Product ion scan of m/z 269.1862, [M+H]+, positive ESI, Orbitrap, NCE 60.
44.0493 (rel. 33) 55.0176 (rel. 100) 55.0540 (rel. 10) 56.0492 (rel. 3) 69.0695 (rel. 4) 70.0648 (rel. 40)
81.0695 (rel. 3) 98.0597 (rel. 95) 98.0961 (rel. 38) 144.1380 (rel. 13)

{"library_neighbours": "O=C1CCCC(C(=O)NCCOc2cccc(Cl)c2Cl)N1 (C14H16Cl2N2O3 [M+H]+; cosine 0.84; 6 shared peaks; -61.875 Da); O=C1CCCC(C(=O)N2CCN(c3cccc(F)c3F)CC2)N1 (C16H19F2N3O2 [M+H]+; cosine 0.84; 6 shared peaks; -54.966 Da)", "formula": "C14H24N2O3", "groups": "amide, lactam, piperidine", "smiles": "CCOCC1CCCN(C(=O)C2CCCC(=O)N2)C1"}
